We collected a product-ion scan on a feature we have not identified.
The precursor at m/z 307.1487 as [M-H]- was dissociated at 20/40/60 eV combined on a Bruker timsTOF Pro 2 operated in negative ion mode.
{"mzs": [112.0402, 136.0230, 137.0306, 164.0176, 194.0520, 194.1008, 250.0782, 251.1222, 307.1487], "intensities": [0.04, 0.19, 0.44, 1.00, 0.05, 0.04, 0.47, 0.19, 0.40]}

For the [M-H]- case the neutral comes to 307.1487 + 1.0073 = 308.1560 Da.
Neutral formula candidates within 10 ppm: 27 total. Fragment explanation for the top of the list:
C16H24N2O2S +0.4 ppm, 100%
C15H26ClFO3 +1.7 ppm, 29%
C9H21FN8OS +5.4 ppm, 38%
C14H23F3N2S +8.3 ppm, 28%
C12H20N8S +9.1 ppm, 28%
Given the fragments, C16H24N2O2S is the most plausible formula (+0.4 ppm; RDBE 6).
Product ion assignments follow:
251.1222 C13H19N2OS-, loss of C3H4O
250.0782 C12H14N2O2S-, loss of C4H9
194.0520 C9H10N2OS-, loss of C7H13O
164.0176 C8H6NOS-, loss of C8H17NO
137.0306 C7H7NS-, loss of C9H16NO2
136.0230 C7H6NS-, loss of C9H17NO2
112.0402 C5H6NO2-, loss of C11H17NS
Likely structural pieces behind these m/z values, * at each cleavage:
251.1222 *NCC(=O)Nc1ccc(SC(C)CC)cc1C
250.0782 *Sc1ccc(NC(=O)CNC(=O)CC)c(C)c1
194.0520 *NCC(=O)Nc1ccc(S*)cc1C
164.0176 *Sc1ccc(NC(*)=O)c(C)c1
In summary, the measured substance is CCC(=O)NCC(=O)Nc1ccc(SC(C)CC)cc1C, of composition C16H24N2O2S.
